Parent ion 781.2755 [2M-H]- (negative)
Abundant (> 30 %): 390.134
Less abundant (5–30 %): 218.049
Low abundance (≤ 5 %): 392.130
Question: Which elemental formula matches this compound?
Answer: C18H22ClN5O3
Question: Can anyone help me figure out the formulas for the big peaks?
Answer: 218.049 C11H9ClN3-
Question: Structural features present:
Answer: carboxylic acid; amide; tertiary amine; benzene ring; aryl chloride
Question: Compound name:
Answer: 2-{1-[1-(2-chlorophenyl)-5-cyclopropyl-1H-1,2,4-triazol-3-yl]-N-[2-(dimethylamino)ethyl]formamido}acetic acid
Question: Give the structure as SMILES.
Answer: CN(C)CCN(CC(=O)O)C(=O)c1nc(C2CC2)n(-c2ccccc2Cl)n1
Question: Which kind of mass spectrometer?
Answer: Bruker timsTOF Pro 2
Question: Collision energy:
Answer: stepped 20/40/60 eV
Question: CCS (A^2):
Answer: 267.0
